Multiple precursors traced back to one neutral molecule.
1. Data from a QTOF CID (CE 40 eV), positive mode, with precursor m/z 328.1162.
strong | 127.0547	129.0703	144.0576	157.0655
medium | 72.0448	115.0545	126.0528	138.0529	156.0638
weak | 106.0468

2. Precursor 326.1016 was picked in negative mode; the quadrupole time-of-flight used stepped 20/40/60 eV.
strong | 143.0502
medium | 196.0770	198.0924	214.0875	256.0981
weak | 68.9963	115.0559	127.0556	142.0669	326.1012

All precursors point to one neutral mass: 327.1089 from 328.1162 as [M+H]+, 327.1089 from 326.1016 as [M-H]-.
{"formula": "C16H16F3NO3", "fragments": "from the [M+H]+ precursor, 156.0638 C5H9F3NO+; 138.0529 C5H7F3N+; 129.0703 C10H9+; 127.0547 C10H7+; 126.0528 C4H7F3N+", "smiles": "CC(O)(CNC(=O)COc1ccc2ccccc2c1)C(F)(F)F"}
